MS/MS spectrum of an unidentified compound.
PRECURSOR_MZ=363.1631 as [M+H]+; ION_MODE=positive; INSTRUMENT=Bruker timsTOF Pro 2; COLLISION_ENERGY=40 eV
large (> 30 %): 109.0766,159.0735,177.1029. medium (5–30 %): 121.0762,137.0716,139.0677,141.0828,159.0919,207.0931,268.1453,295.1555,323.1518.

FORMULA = C18H20F2N4O2
SMILES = C(F)(F)n1nc(C)c(CC(=O)Nc2ccc3c(c2)CCCC(=O)N3)c1C
